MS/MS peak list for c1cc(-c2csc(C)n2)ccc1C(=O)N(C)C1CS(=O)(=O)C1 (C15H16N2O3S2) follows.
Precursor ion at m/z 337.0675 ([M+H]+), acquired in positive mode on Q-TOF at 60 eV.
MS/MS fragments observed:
      M/Z intensity
  174.038       100
  133.011        31
   89.039        31
  134.019        22
  202.033        14
  173.030        12
  159.014        11
  147.027         8
  201.049         7
  130.066         5
  176.052         4
  115.055         3
   91.055         2
  141.058         2
  188.053         2
